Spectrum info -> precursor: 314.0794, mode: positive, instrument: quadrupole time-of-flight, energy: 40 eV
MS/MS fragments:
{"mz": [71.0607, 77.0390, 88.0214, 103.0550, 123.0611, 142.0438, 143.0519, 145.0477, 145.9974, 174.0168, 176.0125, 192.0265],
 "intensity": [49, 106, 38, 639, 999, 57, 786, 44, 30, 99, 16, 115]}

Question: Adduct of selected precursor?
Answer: [M+H]+
Question: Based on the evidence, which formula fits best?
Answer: C13H16FN3OS2
Question: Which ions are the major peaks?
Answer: 192.0265 C5H10N3OS2+, 145.0477 C7H10FS+, 142.0438 C5H8N3S+, 123.0611 C8H8F+, 77.0390 C6H5+
Question: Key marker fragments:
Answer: 77.0390 = phenyl
Question: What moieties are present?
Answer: benzene ring, aryl fluoride
Question: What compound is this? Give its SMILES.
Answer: CC(c1ccccc1F)S(=O)Cc1nsc(N(C)C)n1
Question: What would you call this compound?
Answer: 3-{[1-(2-fluorophenyl)ethanesulfinyl]methyl}-N,N-dimethyl-1,2,4-thiadiazol-5-amine
